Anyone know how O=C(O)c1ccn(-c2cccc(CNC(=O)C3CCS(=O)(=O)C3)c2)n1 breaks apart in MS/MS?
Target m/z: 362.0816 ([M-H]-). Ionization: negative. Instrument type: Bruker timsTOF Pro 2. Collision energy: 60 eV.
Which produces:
strong (>30%): 90.986 [C2H3O2S-] 143.061 [C9H7N2-] 170.073 [C10H8N3-]
medium (5-30%): 63.963 [O2S-] 92.052 119.061 154.054 156.068 172.088 [C10H10N3-] 175.088 [C10H11N2O-] 198.067 [C11H8N3O-] 226.098 [C13H12N3O-]
